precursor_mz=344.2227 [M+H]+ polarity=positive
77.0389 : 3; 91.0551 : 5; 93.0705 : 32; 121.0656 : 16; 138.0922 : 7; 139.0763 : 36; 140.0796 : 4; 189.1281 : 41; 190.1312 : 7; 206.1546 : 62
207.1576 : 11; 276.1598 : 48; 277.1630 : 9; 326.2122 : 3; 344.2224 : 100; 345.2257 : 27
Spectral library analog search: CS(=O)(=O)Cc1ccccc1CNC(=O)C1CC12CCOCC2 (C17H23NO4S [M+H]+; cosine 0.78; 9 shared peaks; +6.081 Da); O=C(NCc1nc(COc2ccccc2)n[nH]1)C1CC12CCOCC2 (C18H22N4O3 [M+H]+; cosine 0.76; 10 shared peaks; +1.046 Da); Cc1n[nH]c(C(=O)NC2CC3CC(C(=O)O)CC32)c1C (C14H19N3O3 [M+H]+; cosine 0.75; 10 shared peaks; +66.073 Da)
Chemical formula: C21H29NO3
Major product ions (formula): 276.1598 C16H22NO3+; 206.1546 C13H20NO+; 189.1281 C13H17O+; 139.0763 C8H11O2+; 138.0922 C8H12NO+; 121.0656 C8H9O+; 93.0705 C7H9+; 91.0551 C7H7+
Diagnostic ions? 91.0551 = benzyl/tropylium; 77.0389 = phenyl
Compound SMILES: O=C(NCCc1ccc(OC2CCCC2)cc1)C1CC12CCOCC2
MS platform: Bruker timsTOF Pro 2
CE: 20 eV
CCS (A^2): 187.1
